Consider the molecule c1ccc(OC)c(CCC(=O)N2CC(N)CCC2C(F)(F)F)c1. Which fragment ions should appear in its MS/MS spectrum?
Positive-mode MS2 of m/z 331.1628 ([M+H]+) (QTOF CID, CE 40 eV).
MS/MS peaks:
medium (5-30%): 93.070,105.070,135.081,169.095 | large (30-100%): 91.055,121.065,152.069
CCS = 171.4
